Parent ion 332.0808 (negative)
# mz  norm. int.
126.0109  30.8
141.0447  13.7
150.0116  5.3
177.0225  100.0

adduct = [M-H]-
candidate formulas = C16H16ClN3O3 (+0.2 ppm), C11H25Cl2N3S2 (+4.1 ppm), C17H11N5O3 (+5.7 ppm), C11H13F6N3O2 (-9.4 ppm); 73 CHNOPSFCl formulas within 10 ppm
formula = C16H16ClN3O3
fragments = 177.0225 C9H6ClN2-, 141.0447 C9H5N2-
groups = carboxylic acid; amide; benzene ring; pyrrolidine; pyrazole; aryl chloride
smiles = CC1(C(=O)O)CCN(C(=O)c2ccn(-c3cccc(Cl)c3)n2)C1
instrument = Bruker timsTOF Pro 2
collision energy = 40 eV
ccs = 191.2
